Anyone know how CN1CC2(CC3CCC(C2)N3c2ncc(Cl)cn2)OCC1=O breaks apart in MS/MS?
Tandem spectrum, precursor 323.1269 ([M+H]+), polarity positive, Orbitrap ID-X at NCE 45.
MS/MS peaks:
- strong (>30%): 105.0697 [C8H9+]	126.0547 [C6H8NO2+]	130.0165 [C4H5ClN3+]	192.0321 [C9H7ClN3+]	196.0633 [C9H11ClN3+]	234.0790 [C12H13ClN3+]	250.0737 [C12H13ClN3O+]	323.1263 [C15H20ClN4O2+]
